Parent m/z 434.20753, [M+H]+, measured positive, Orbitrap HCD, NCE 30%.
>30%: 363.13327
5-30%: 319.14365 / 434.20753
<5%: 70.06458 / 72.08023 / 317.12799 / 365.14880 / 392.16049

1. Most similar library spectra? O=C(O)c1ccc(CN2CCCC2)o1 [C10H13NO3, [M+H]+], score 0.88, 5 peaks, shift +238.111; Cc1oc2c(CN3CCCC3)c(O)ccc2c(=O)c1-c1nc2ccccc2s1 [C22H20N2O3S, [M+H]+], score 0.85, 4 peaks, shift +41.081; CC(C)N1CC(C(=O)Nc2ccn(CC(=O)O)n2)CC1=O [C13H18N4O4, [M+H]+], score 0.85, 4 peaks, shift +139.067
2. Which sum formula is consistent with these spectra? C25H27N3O4
3. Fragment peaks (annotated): 363.13327 C21H19N2O4+; 319.14365 C20H19N2O2+; 72.08023 C4H10N+
4. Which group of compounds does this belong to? Camptothecins
5. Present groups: lactone, alcohol, secondary amine, benzene ring, pyridine
6. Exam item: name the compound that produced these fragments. Belotecan
7. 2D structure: CCC1(O)C(=O)OCc2c1cc1n(c2=O)Cc2c-1nc1ccccc1c2CCNC(C)C
